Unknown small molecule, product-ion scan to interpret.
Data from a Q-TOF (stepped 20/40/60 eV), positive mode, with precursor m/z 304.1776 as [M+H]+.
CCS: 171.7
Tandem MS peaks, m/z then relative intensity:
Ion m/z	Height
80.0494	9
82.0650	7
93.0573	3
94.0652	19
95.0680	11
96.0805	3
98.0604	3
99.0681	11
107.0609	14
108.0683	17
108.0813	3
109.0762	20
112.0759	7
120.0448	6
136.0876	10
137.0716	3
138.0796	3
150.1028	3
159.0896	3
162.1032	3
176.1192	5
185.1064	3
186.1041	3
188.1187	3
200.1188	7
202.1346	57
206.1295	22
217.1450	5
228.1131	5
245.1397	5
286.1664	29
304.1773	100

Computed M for [M+H]+: 304.1776 - 1.0073 = 303.1703
Searched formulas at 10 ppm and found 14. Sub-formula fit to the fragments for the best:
C12H22FN5O3 -1.1 ppm, 61%
C15H21N5O2 +2.6 ppm, 96%
C13H26N3O3P -2.8 ppm, 57%
C10H19F2N9 -9.3 ppm, 66%
m/z 286.1664 -> C15H20N5O+ (from C15H21N5O2); no match within C10H19F2N9.
Preferred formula C15H21N5O2 -- +2.6 ppm, RDBE 8, strongest fragment support.
Top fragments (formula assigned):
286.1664 C15H20N5O+, loss of water (H2O)
206.1295 C11H16N3O+, loss of C4H6N2O
202.1346 C12H16N3+, loss of C3H6N2O2
136.0876 C7H10N3+, loss of C8H12N2O2
109.0762 C6H9N2+, loss of C9H13N3O2
108.0683 C6H8N2+, loss of C9H14N3O2
107.0609 C6H7N2+, loss of C9H15N3O2
94.0652 C6H8N+, loss of C9H14N4O2
80.0494 C5H6N+, loss of C10H16N4O2
Likely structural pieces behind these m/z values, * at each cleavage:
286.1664 *C1(Cc2nc(C)no2)CCCN(Cc2ncc(C)cn2)C1
206.1295 *C1(O)CCCN(Cc2ncc(C)cn2)C1
202.1346 *CC1(*)CCCN(Cc2ncc(C)cn2)C1
109.0762 *Cc1ncc(C)cn1
Our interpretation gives 3-[(3-methyl-1,2,4-oxadiazol-5-yl)methyl]-1-[(5-methylpyrimidin-2-yl)methyl]piperidin-3-ol (C15H21N5O2): Cc1cnc(CN2CCCC(O)(Cc3nc(C)no3)C2)nc1
